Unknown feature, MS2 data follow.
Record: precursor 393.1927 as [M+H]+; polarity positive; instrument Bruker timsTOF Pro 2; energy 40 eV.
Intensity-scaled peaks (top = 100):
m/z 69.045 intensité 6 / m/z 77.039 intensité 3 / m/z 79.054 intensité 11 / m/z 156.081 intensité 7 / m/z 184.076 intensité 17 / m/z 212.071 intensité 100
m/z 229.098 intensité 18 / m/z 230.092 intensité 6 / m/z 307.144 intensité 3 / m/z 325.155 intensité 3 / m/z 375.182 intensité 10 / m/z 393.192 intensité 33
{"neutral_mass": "392.1848", "fragments": "375.182 C22H23N4O2+, 229.098 C13H13N2O2+, 212.071 C13H10NO2+, 184.076 C12H10NO+, 79.054 C6H7+", "formula": "C22H24N4O3", "smiles": "Cc1ccc(C(=O)NC2CC(Cn3cccn3)CC2O)cc1Oc1ccncc1"}
